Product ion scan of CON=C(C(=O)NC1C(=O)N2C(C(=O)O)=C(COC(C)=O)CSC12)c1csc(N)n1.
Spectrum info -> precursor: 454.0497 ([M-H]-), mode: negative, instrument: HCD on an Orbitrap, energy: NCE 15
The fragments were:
{"ions": [[110.006,7],[123.997,4],[195.034,10],[208.005,5],[239.023,100],[316.050,11],[319.019,10],[350.038,10]]}
